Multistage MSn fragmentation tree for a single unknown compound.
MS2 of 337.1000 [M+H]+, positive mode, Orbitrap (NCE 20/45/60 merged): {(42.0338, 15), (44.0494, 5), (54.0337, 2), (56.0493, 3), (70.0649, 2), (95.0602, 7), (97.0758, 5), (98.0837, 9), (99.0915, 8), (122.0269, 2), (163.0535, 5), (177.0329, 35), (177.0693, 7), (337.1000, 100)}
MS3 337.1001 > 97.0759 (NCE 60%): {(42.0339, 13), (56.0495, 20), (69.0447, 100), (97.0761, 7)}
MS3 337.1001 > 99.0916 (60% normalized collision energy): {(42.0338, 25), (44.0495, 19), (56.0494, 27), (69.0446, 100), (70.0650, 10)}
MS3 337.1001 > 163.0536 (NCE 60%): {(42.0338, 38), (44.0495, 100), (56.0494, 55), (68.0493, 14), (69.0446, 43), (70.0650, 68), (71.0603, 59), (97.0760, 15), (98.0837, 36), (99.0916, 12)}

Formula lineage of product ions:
C11H21N4O4S2+ -(C6H12N2O4S2)-> C5H9N2+
C11H21N4O4S2+ -(C6H10N2O4S2)-> C5H11N2+
C11H21N4O4S2+ -(C6H10N2O2S)-> C5H11N2O2S+
1. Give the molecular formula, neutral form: C11H20N4O4S2
2. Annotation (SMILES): Cc1nc(S(=O)(=O)N2CCCN(S(C)(=O)=O)CC2)cn1C
